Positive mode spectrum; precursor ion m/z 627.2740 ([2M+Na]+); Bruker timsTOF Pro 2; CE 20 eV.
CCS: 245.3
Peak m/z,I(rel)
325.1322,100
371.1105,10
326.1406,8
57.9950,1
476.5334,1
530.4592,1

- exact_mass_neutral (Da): 302.1431
- Precursor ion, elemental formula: C34H38F2N4NaO4+
- Can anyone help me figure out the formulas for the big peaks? 325.1322 C17H19FN2NaO2+
- What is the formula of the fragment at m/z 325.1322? C17H19FN2NaO2+
- Formula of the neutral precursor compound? C17H19FN2O2
- RDBE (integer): 9
- What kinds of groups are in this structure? amide; methoxy; aniline nitrogen; benzene ring; aryl fluoride
- SMILES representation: COCC(=O)Nc1cccc(NCc2cc(F)ccc2C)c1
